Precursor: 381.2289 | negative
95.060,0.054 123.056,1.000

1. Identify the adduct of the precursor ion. [M-H]-
2. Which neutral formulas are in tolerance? C22H30N4O2 (-1.8 ppm), C16H35ClN4O4 (+3.9 ppm), C17H30N6O4 (+8.7 ppm); 40 CHNOPSFCl formulas within 10 ppm
3. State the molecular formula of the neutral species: C22H30N4O2
4. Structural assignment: CCC1(CNC(=O)c2c(C)c(C)n[nH]c2=O)CCN(Cc2ccccc2)CC1
5. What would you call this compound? N-[(1-benzyl-4-ethylpiperidin-4-yl)methyl]-5,6-dimethyl-3-oxo-2,3-dihydropyridazine-4-carboxamide
6. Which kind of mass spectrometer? Bruker timsTOF Pro 2
7. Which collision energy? 60 eV
8. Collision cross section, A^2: 205.8
